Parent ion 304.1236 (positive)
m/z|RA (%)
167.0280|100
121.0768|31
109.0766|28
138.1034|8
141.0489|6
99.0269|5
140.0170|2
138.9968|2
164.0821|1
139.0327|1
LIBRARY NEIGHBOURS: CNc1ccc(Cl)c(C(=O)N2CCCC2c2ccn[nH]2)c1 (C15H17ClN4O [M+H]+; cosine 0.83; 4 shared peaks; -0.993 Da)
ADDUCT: [M+H]+
FORMULA: C14H17N5OS
FRAGMENTS: 167.0280 C7H7N2OS+, 141.0489 C6H9N2S+, 138.1034 C7H12N3+, 121.0768 C7H9N2+, 109.0766 C6H9N2+
SMILES: C(CNC(=O)Nc1nc2c(s1)CCC2)c1ncc(C)cn1
INSTRUMENT: Bruker timsTOF Pro 2
COLLISION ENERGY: 40 eV
CCS: 173.2
